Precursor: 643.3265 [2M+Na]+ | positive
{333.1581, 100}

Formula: C19H22N2O2
Rdbe: 10
Instrument: Bruker timsTOF Pro 2
Collision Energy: 20/40/60 eV combined
Ccs: 257.3
